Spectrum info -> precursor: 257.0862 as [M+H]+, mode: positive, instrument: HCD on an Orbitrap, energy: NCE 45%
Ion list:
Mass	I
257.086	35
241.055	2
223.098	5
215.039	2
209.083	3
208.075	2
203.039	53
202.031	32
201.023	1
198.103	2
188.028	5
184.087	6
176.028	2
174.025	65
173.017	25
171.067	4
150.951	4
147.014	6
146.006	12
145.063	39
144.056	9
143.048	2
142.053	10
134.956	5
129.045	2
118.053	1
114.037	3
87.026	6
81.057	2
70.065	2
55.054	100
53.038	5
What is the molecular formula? C13H12N4S
Best-matching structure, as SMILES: C=C(C)CSc1nnc2c(n1)[nH]c1ccccc12
Annotated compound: Rbin-1
